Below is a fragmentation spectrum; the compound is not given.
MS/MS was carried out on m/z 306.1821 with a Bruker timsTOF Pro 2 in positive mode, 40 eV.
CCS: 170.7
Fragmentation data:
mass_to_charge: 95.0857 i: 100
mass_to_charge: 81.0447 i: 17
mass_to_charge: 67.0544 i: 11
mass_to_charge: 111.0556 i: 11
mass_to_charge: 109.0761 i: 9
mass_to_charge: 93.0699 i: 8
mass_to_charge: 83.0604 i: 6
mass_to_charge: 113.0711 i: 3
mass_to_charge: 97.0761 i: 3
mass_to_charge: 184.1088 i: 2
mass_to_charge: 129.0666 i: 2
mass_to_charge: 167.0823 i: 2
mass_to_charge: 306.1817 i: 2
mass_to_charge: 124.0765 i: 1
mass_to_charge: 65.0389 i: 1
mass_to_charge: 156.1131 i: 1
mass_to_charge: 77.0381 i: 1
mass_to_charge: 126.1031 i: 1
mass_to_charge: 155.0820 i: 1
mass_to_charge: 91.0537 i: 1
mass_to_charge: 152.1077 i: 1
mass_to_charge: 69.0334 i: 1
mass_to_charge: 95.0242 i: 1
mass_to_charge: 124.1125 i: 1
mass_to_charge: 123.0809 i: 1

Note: [M+H]+ assumed; M = 306.1821 - 1.0073 = 305.1748 Da.
There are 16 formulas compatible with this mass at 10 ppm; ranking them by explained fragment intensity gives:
C9H23N9OS +0.6 ppm, 100%
C16H23N3O3 +2.9 ppm, 100%
C10H24N7O2P +6.3 ppm, 100%
Equal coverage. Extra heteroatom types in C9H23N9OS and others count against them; C16H23N3O3 stands (+2.9 ppm, RDBE 7).
Annotated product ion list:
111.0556 C5H7N2O+, loss of C11H17NO2
109.0761 C6H9N2+, loss of C10H15NO3
95.0857 C7H11+, loss of C9H13N3O3
93.0699 C7H9+, loss of C9H15N3O3
83.0604 C4H7N2+, loss of C12H17NO3
81.0447 C4H5N2+, loss of C12H19NO3
67.0544 C5H7+, loss of C11H17N3O3
Bond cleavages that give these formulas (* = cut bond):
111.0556 *Cc1nc(CC)no1
95.0857 *C1CC=CCC1C
93.0699 *C1CC=CCC1C
67.0544 *C=CCC(*)C
The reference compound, CCc1noc(COC2CN(C(=O)C3CC=CCC3C)C2)n1, has the formula C16H23N3O3.
